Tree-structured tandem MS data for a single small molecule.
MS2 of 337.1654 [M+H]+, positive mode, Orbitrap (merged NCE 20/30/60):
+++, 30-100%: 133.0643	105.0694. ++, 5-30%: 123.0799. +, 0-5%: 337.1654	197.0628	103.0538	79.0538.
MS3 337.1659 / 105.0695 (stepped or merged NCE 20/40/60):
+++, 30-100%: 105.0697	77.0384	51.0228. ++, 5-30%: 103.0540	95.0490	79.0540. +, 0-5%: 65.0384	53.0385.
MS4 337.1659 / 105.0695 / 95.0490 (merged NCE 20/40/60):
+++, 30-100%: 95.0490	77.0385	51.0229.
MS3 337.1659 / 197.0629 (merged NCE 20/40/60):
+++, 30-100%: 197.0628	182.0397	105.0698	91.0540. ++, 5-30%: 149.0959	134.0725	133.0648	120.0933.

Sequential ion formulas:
C19H21N4O2+, minus C11H12N4O2 gives C8H9+
- Neutral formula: C19H20N4O2
- Proposed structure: Cc1ccc(C)c(C(=O)N2CCN(c3nc4cccnc4o3)CC2)c1
- Identify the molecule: 1-(2,5-DIMETHYLBENZOYL)-4-{[1,3]OXAZOLO[5,4-B]PYRIDIN-2-YL}PIPERAZINE
